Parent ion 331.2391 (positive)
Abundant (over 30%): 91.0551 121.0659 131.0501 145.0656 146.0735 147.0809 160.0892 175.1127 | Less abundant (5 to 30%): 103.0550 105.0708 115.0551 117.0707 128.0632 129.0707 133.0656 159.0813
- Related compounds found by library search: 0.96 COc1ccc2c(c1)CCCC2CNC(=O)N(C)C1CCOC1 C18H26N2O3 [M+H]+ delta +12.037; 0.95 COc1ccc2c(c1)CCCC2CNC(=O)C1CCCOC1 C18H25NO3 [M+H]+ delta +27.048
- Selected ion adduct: [M+H]+
- Possible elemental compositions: C17H31FN2O3 (-0.1 ppm), C20H30N2O2 (+3.3 ppm), C10H28F2N8O2 (+4.5 ppm), C15H28F2N6 (-7.7 ppm), C13H27FN8O (+8.0 ppm); 13 CHNOPSFCl formulas within 10 ppm
- State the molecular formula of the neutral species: C20H30N2O2
- Which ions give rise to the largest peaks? 175.1127 C12H15O+, 160.0892 C11H12O+, 147.0809 C10H11O+, 146.0735 C10H10O+, 145.0656 C10H9O+, 131.0501 C9H7O+, 121.0659 C8H9O+, 91.0551 C7H7+
- Which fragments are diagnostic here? 91.0551 = benzyl/tropylium
- Rings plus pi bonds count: 7
- Identify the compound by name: N-(4-{[(6-methoxy-1,2,3,4-tetrahydronaphthalen-1-yl)methyl]amino}cyclohexyl)acetamide
- Can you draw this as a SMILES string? O=C(C)NC1CCC(NCC2CCCc3cc(OC)ccc32)CC1
- MS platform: Bruker timsTOF Pro 2
- Which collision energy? 60 eV
